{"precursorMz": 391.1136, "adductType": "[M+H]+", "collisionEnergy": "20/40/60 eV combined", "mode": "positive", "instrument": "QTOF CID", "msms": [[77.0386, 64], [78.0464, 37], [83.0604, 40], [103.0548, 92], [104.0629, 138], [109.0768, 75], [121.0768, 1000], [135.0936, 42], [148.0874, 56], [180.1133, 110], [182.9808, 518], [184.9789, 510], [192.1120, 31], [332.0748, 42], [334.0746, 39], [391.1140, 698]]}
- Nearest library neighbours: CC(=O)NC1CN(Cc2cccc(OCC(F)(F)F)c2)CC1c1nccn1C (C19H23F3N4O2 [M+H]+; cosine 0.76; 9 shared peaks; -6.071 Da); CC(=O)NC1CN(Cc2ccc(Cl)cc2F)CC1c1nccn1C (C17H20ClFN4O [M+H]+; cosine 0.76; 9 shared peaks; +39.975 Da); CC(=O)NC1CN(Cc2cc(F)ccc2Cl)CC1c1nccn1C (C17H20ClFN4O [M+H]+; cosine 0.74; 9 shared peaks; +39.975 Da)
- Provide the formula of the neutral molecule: C18H23BrN4O
- Interpreted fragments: 182.9808 C8H8Br+; 180.1133 C9H14N3O+; 148.0874 C8H10N3+; 121.0768 C7H9N2+; 109.0768 C6H9N2+; 104.0629 C8H8+; 103.0548 C8H7+; 77.0386 C6H5+
- What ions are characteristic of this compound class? 77.0386 = phenyl
- Anyone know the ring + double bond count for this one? 9
- Does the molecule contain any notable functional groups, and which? amide, tertiary amine, benzene ring, pyrrolidine, imidazole, aryl bromide
- Please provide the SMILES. C1(NC(C)=O)CN(Cc2ccc(C)c(Br)c2)CC1c1nccn1C
